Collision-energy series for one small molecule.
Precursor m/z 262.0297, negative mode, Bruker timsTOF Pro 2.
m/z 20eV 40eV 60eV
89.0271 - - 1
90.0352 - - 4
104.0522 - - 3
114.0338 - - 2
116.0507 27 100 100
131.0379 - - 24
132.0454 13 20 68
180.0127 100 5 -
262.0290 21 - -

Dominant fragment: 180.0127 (C8H6NO2S-) at low energy, 116.0507 (C8H6N-) at high energy.
Adduct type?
[M-H]-
Formula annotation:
C11H9N3O3S
Structure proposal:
Cc1cc(C#N)ccc1S(=O)(=O)Nc1ccon1
